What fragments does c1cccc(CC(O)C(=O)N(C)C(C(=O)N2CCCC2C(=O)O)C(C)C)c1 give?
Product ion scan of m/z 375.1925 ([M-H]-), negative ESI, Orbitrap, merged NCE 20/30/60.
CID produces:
Minor: 169.0742 | Intermediate: 375.1904 119.0500 | Dominant: 114.0557
